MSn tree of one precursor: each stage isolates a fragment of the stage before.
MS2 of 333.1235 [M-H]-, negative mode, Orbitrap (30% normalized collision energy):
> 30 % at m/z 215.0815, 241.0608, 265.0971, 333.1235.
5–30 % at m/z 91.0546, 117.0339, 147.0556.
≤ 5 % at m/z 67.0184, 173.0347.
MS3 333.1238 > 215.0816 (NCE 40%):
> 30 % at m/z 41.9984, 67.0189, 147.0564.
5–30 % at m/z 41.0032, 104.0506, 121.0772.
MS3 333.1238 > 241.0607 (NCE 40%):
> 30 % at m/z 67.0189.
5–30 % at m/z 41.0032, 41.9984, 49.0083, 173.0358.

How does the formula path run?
C20H17N2O3- -(C8H6O)-> C12H11N2O2-
C20H17N2O3- -(C7H8)-> C13H9N2O3-
Composition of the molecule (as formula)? C20H18N2O3. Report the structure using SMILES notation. Cc1ccc(NC(=O)c2ccco2)cc1NC(=O)Cc1ccccc1.
